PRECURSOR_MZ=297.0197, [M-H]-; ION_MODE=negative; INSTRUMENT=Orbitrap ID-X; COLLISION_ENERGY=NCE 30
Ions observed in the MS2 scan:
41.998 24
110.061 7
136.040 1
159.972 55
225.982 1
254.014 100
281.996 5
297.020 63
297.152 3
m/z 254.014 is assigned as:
C12H10Cl2NO-
Which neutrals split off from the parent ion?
CH3 (a methyl radical) to 281.996, CHNO (isocyanic acid) to 254.014
Key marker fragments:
41.998 = cyanate
Molecular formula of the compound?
C13H12Cl2N2O2
Unsaturation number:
8
Top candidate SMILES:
CC1(C2CC2)NC(=O)N(c2cc(Cl)cc(Cl)c2)C1=O
